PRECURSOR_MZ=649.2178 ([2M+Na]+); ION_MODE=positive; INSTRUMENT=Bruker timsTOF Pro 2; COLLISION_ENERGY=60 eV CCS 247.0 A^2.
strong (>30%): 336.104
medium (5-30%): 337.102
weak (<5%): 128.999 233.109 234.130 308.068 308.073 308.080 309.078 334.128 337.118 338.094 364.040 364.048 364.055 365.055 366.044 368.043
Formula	C15H20FNO3S
Smiles	CS(=O)(=O)CCCNC(=O)C1(c2ccc(F)cc2)CCC1
